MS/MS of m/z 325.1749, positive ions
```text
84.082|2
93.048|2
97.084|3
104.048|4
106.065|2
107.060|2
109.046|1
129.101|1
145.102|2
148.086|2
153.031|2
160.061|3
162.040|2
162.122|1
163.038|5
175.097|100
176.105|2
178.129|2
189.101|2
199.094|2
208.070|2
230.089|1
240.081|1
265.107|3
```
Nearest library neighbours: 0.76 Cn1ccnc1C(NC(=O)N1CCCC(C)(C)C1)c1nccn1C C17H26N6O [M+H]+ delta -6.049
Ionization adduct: [M+Na]+
Molecular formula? C15H22N6O
For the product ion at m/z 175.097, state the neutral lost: C6H11N2NaO
Predicted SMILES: c1cn(C)c(C(NC(=O)N2CCCCC2)c2nccn2C)n1
Instrument: Bruker timsTOF Pro 2
Collision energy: 40 eV
Collision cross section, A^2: 176.5
